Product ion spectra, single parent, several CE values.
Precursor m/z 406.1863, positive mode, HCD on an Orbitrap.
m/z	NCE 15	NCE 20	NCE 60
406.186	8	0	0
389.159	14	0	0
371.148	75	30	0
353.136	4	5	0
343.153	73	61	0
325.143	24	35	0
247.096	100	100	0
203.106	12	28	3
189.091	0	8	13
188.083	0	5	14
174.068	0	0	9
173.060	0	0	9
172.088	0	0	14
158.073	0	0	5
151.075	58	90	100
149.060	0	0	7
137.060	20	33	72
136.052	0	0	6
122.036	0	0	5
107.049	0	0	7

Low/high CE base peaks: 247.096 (C14H15O4+) / 151.075 (C9H11O2+).
Adduct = [M+NH4]+
Formula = C21H24O7
Smiles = COc1cc(CC2(O)C(=O)OCC2Cc2ccc(OC)c(OC)c2)ccc1O
Name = Trachelogenin
Reported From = Ipomoea cairica, Trachelospermum axillare and 3 more
